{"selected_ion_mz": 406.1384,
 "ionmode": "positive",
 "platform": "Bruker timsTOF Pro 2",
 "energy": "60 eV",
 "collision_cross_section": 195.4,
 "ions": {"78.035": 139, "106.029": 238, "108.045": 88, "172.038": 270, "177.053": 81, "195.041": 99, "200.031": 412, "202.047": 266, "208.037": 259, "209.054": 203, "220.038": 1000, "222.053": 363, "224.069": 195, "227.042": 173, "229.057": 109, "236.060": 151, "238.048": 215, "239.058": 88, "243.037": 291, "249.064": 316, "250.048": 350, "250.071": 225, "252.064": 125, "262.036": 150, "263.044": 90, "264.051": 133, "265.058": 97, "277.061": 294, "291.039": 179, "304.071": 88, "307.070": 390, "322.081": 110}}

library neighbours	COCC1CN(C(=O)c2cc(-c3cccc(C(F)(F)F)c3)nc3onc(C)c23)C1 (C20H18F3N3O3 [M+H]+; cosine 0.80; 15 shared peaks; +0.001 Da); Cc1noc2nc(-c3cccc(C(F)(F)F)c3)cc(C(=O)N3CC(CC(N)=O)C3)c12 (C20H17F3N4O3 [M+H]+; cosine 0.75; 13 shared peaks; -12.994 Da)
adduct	[M+H]+
candidate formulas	C15H21F6N3OS (+0.4 ppm), C20H18F3N3O3 (+2.7 ppm), C15H33ClNO3PS2 (-4.1 ppm), C13H28ClN3O7S (-6.2 ppm), C20H24NO6P (-7.4 ppm); 152 CHNOPSFCl formulas within 10 ppm
formula	C20H18F3N3O3
smiles	Cc1noc2nc(-c3cccc(C(F)(F)F)c3)cc(C(=O)N3CC(C(C)O)C3)c12
